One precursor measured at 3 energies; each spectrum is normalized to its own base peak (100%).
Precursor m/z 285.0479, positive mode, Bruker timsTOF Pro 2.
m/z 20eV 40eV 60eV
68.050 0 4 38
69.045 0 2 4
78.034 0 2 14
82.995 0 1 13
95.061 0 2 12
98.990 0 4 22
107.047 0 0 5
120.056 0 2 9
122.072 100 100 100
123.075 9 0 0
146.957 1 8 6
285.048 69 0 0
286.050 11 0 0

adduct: [M+H]+
fragments: 122.072 C6H8N3+; 95.061 C5H7N2+; 82.995 C4H3S+; 68.050 C4H6N+
formula: C10H12N4O2S2
name: N-{5H,6H,7H,8H-[1,2,4]triazolo[1,5-a]pyridin-8-yl}thiophene-2-sulfonamide
smiles: O=S(=O)(NC1CCCn2ncnc21)c1cccs1
